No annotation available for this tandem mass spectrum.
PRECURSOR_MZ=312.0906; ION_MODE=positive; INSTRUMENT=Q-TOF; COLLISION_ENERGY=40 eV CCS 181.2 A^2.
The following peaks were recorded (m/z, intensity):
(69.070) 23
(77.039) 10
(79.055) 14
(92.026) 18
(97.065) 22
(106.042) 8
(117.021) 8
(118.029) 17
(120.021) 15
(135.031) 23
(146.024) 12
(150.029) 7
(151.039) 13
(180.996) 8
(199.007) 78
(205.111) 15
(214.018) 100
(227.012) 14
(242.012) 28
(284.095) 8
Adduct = [M+H]+
Formula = C14H17NO5S
Smiles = CCC1(C(=O)Nc2cc(C(=O)O)cc(S(C)(=O)=O)c2)CC1
